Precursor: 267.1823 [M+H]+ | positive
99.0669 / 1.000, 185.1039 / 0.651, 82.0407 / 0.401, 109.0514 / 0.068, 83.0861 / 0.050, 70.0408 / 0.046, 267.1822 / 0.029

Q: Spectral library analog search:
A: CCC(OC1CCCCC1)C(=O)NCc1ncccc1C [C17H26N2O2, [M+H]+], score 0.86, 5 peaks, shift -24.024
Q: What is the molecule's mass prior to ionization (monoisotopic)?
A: 266.1743
Q: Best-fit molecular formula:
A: C13H22N4O2
Q: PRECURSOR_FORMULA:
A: C13H23N4O2+
Q: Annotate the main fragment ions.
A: 185.1039 C7H13N4O2+; 109.0514 C4H5N4+; 99.0669 C3H7N4+; 83.0861 C6H11+; 82.0407 C3H4N3+; 70.0408 C2H4N3+
Q: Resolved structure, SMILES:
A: CCC(OC1CCCCC1)C(=O)NCc1nnc[nH]1
Q: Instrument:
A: Bruker timsTOF Pro 2
Q: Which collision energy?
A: stepped 20/40/60 eV
Q: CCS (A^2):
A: 168.2
